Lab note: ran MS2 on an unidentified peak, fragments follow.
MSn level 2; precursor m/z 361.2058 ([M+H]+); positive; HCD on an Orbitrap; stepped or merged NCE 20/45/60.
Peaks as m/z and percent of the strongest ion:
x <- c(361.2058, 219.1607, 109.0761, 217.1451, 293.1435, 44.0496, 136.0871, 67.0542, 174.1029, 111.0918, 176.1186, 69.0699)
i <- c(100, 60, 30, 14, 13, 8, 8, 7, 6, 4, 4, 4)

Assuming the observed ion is [M+H]+, M is 361.2058 - 1.0073 = 360.1985 Da.
Accurate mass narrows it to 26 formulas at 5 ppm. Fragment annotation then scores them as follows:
C19H28N4OS +0.4 ppm, 100%
C16H29FN4O2S -2.8 ppm, 79%
C16H26F2N4O3 +3.4 ppm, 79%
C14H23F3N8 -3.5 ppm, 92%
C12H25FN10S +4.7 ppm, 92%
We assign C19H28N4OS, which fits the MS/MS peaks best (+0.4 ppm; RDBE = 8).
Candidate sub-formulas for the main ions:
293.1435 C14H21N4OS+, loss of C5H8
219.1607 C12H19N4+, loss of C7H10OS
217.1451 C12H17N4+, loss of C7H12OS
109.0761 C6H9N2+, loss of C13H20N2OS
44.0496 C2H6N+, loss of C17H23N3OS
Putative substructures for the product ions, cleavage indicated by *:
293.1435 *SCC(=O)N1CC2CN(c3ncnc(C)c3C)CC2C1
219.1607 *N1CC2CN(c3ncnc(C)c3C)CC2C1
217.1451 *N1CC2CN(c3ncnc(C)c3C)CC2C1
109.0761 *c1ncnc(C)c1C
Solution: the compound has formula C19H28N4OS and SMILES Cc1ncnc(N2CC3CN(C(=O)CSC4CCCC4)CC3C2)c1C.
